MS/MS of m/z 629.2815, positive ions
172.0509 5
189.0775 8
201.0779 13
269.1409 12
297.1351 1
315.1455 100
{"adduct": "[2M+H]+", "formula": "C16H18N4O3", "fragments": "315.1455 C16H19N4O3+, 269.1409 C15H17N4O+, 201.0779 C10H9N4O+", "name": "4-methyl-1-(1-phenyl-1H-1,2,4-triazole-3-carbonyl)piperidine-4-carboxylic acid", "smiles": "CC1(C(=O)O)CCN(C(=O)c2ncn(-c3ccccc3)n2)CC1", "instrument": "Bruker timsTOF Pro 2", "collision_energy": "stepped 20/40/60 eV", "ccs": "247.0"}
